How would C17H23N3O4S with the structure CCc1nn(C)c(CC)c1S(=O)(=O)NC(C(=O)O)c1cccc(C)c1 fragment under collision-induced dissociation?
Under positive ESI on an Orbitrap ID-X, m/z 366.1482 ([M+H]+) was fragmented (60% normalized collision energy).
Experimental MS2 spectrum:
# Mass,intensity
70.065,663
83.060,66
91.054,54
93.070,189
109.076,196
111.092,209
120.081,109
121.065,50
123.092,231
137.107,1000
138.115,382
139.123,731
153.102,86
173.038,45
201.069,103
218.096,332
